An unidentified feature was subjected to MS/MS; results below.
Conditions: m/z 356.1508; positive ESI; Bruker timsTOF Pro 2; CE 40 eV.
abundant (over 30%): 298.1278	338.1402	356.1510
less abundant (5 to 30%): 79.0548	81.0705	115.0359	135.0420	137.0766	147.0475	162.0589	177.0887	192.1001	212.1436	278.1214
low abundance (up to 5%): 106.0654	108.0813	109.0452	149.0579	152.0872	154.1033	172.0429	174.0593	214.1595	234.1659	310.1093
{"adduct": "[M+H]+", "neutral_mass": "355.1429", "precursor_ion": "C15H25F3NO3S+", "formula": "C15H24F3NO3S", "groups": "alcohol; tertiary amine; piperidine; trifluoromethyl", "smiles": "O=S1(=O)CCC(O)(CN2CCC(C(F)(F)F)C3(CCC3)C2)CC1"}
